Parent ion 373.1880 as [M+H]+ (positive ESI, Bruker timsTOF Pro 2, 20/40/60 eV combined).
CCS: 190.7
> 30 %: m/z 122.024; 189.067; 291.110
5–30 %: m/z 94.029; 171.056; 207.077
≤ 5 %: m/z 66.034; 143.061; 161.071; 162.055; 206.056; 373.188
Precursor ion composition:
C19H25N4O4+
Assign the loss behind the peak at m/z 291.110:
C6H10
Which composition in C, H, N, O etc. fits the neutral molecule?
C19H24N4O4
Functional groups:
amide; alcohol; pyridine; pyrrolidine
Inferred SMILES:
Cc1nnc(C2CC(O)CN2C(=O)c2ccnc(OC3CCCCC3)c2)o1
